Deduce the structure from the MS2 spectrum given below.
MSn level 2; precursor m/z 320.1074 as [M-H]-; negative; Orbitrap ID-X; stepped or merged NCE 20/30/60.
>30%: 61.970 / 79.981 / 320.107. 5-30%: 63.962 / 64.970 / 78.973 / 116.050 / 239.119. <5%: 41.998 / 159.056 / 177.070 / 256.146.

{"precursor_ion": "C15H18N3O3S-", "fragments": "239.119 C15H15N2O-, 116.050 C8H6N-, 79.981 H2NO2S-, 78.973 HNO2S-, 64.970 HO2S-, 63.962 O2S-, 61.970 NOS-", "diagnostic_ions": "41.998 = cyanate", "formula": "C15H19N3O3S", "rdbe": "8", "smiles": "NS(=O)(=O)CC1CCCN(C(=O)c2cc3ccccc3[nH]2)C1"}
